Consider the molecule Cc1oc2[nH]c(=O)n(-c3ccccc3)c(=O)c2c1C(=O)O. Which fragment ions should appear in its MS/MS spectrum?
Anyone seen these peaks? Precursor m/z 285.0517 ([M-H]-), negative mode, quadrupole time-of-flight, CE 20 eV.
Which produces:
above 30% of base peak: 154.067 / 241.062 / 285.052
5-30%: 197.073
below 5%: 198.056
